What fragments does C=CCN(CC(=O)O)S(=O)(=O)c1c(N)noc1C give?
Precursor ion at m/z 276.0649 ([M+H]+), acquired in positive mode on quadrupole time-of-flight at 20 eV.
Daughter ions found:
m/z:
70.066 97.041 99.056 111.002 114.055 115.065 116.071 139.087 141.012 145.007 150.022 161.002 163.018 175.017 179.012 190.028 201.033 219.044 230.060 276.066
Abund:
16 3 37 13 4 4 8 30 6 11 3 53 14 3 4 8 8 29 100 97
assignment:
[C4H8N+] [C4H5N2O+] [C4H7N2O+] - [C5H8NO2+] [C5H9NO2+] [C5H10NO2+] - - [C4H5N2O2S+] [C4H8NO3S+] [C4H5N2O3S+] [C4H7N2O3S+] [C5H7N2O3S+] - [C5H8N3O3S+] [C7H9N2O3S+] [C7H11N2O4S+] [C8H12N3O3S+] [C9H14N3O5S+]
Collision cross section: 154.7
